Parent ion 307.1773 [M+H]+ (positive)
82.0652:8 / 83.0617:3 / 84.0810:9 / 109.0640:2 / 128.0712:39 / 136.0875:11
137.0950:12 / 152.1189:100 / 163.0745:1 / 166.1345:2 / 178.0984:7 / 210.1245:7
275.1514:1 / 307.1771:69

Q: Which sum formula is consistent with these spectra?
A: C15H22N4O3
Q: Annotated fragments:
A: 152.1189 C8H14N3+, 136.0875 C7H10N3+, 128.0712 C6H10NO2+
Q: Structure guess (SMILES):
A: COC(=O)N1CCCC1C(=O)Nc1cc(C)nc(C(C)C)n1
Q: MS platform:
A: Bruker timsTOF Pro 2
Q: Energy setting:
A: stepped 20/40/60 eV
Q: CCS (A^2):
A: 177.1
